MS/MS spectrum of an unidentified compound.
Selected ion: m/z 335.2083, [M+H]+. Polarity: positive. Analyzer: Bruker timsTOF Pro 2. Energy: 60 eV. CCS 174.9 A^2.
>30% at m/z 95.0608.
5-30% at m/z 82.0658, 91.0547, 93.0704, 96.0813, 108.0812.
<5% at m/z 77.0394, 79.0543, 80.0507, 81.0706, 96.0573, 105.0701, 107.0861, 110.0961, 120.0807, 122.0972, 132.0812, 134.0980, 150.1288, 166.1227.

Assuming [M+H]+, subtracting the adduct gives 335.2083 - 1.0073 = 334.2010 Da for the neutral.
Mass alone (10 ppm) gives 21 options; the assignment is C17H26N4O3, error +1.6 ppm, RDBE 7.
Key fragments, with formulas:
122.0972 C8H12N+, loss of C9H15N3O3
108.0812 C7H10N+, loss of C10H17N3O3
96.0813 C6H10N+, loss of C11H17N3O3
95.0608 C5H7N2+, loss of C12H20N2O3
93.0704 C7H9+, loss of C10H18N4O3
91.0547 C7H7+, loss of C10H20N4O3
82.0658 C5H8N+, loss of C12H19N3O3
81.0706 C6H9+, loss of C11H18N4O3
77.0394 C6H5+, loss of C11H22N4O3
Which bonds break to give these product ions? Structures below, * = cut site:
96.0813 *CC1CCN(*)CC1
95.0608 *Cn1cc(C)cn1
82.0658 *C1CCN(*)CC1
Solution: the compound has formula C17H26N4O3 and SMILES Cc1cnn(CC(=O)N2CCC(CC3OCCC3C(N)=O)CC2)c1.
